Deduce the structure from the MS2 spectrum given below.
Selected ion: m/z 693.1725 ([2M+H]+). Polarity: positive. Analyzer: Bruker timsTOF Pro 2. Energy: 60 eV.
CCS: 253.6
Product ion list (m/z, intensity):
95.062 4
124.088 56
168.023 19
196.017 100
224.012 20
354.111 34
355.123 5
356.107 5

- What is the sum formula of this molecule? C16H15ClN4O3
- IHD? 11
- Which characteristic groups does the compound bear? amide, lactam, benzene ring, pyrazole, aryl chloride
- Which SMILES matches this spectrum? O=C(CN1C(=O)COc2ccc(Cl)cc21)N1CCc2cn[nH]c2C1
